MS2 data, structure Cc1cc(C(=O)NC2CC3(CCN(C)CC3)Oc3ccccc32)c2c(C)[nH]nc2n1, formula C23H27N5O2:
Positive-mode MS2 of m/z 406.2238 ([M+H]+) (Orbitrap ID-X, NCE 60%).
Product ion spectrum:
mass/charge	42.0339	44.0495	70.0651	96.0809	107.0491	108.0808	109.0887	110.0966	112.1121	145.0649	146.0714	173.0963	174.0665	191.0929
Relative intensity	39	1000	217	21	49	30	39	34	138	99	213	26	124	135
annotation	C2H4N+	C2H6N+	C4H8N+	C6H10N+	C7H7O+	C7H10N+	C7H11N+	C7H12N+	C7H14N+	C10H9O+	C8H8N3+	C12H13O+	C9H8N3O+	C9H11N4O+
